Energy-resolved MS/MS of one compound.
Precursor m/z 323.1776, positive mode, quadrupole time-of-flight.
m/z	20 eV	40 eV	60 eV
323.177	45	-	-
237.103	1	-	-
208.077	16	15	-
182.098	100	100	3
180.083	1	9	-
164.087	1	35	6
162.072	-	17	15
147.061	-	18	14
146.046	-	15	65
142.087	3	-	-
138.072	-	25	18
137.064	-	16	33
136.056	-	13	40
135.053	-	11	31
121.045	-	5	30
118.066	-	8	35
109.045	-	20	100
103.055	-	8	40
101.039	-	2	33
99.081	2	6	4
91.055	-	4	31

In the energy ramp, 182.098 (C10H13FNO+) starts as the base peak and 109.045 (C7H6F+) ends as it.
1. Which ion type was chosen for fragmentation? [M+H]+
2. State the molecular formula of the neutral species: C17H23FN2O3
3. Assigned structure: O=C(NCC1CCOCC1)N1CCOC(c2cccc(F)c2)C1
